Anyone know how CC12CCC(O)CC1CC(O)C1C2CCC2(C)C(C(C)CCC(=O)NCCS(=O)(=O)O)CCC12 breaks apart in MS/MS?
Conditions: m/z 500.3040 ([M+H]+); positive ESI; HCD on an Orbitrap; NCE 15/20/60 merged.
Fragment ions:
81.070; 191 C6H9+ | 107.085; 194 C8H11+ | 126.022; 574 C2H8NO3S+ | 129.037; 208 | 133.101; 180 C10H13+ | 179.087; 1000 | 464.284; 360 C26H42NO4S+.
